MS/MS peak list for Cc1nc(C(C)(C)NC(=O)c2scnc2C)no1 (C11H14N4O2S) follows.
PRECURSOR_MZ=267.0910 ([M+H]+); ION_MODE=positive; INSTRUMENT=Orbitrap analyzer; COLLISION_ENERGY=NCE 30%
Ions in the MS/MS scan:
M/Z        rel_int
183.0585   100
126.0006   40
100.0214   24
58.0650    22
267.0911   14
143.0272   10
